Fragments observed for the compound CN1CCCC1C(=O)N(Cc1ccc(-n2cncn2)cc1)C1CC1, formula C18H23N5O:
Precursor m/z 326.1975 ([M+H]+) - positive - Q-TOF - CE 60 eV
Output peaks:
84.081 = 1.00; 82.066 = 0.10; 104.050 = 0.09; 77.039 = 0.02
Ion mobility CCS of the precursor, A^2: 184.7
